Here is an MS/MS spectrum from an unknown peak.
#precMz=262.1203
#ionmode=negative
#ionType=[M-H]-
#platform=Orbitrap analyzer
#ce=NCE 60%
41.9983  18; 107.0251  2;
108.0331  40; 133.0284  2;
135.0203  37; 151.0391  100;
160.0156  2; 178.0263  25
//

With [M-H]- as the ion type, we get M = 262.1203 + 1.0073 = 263.1276.
Against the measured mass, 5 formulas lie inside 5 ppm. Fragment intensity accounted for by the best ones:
C10H18FN3O4 -2.1 ppm, 25%
C13H17N3O3 +2.2 ppm, 100%
C11H19F2N3S +3.0 ppm, 11%
C11H22NO4P -4.1 ppm, 8%
C12H22ClNO3 -4.7 ppm, 8%
Fragment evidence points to C13H17N3O3; deviation +2.2 ppm, 7 rings plus double bonds.
MS2 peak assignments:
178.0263 C7H4N3O3-, loss of C6H12
135.0203 C6H3N2O2-, loss of C7H13NO
108.0331 C5H4N2O-, loss of C8H12NO2
41.9983 CNO-, loss of C12H16N2O2; cyanate
Result: 5-[(1S)-2,2-dimethylcyclopropaneamido]-2-methoxypyridine-3-carboxamide | C13H17N3O3 | COc1ncc(NC(=O)C2CC2(C)C)cc1C(N)=O
